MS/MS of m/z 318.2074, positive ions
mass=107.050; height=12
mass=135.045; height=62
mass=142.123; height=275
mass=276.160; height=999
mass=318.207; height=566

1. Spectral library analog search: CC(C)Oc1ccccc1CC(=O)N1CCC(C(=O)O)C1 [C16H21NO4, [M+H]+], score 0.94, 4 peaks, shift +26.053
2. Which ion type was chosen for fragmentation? [M+H]+
3. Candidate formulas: C16H28FNO4 (-0.4 ppm), C12H27N7OS (+1.1 ppm), C19H27NO3 (+3.2 ppm), C9H25F2N7O3 (+4.5 ppm), C14H25F2N5O (-8.2 ppm); 12 CHNOPSFCl formulas within 10 ppm
4. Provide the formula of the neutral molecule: C19H27NO3
5. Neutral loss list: C3H6 (propene) to 276.160
6. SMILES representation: CC(C)Oc1ccccc1CC(=O)N1CCCOC2CCCC21
7. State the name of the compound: 1-{octahydro-2H-cyclopenta[b][1,4]oxazepin-5-yl}-2-[2-(propan-2-yloxy)phenyl]ethan-1-one
8. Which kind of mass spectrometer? Bruker timsTOF Pro 2
9. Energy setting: 20 eV
10. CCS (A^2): 177.6
